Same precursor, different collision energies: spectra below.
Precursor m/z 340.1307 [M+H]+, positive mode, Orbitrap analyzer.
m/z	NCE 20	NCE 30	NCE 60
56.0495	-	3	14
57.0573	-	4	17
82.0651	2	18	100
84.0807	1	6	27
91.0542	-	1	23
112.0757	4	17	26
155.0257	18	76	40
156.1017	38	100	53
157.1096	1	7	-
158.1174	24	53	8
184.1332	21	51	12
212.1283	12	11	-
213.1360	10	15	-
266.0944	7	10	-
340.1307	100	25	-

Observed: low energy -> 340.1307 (C17H23ClNO4+) base peak; high energy -> 82.0651 (C5H8N+) base peak.
Fragments	213.1360 C11H19NO3+, 212.1283 C11H18NO3+, 184.1332 C10H18NO2+, 158.1174 C8H16NO2+, 156.1017 C8H14NO2+, 155.0257 C8H8ClO+, 112.0757 C6H10NO+, 91.0542 C7H7+
Formula	C17H22ClNO4
Smiles	CCOC(=O)C1CCN(C(=O)C(C)Oc2cccc(Cl)c2)CC1
